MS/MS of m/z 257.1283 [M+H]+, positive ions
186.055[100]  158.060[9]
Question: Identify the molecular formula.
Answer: C15H16N2O2
Question: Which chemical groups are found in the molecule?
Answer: amide, benzene ring, pyridine
Question: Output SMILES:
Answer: CC1CN(C(=O)COc2cccc3cccnc23)C1
Question: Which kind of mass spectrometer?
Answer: Orbitrap ID-X
Question: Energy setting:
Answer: 20% (normalized)
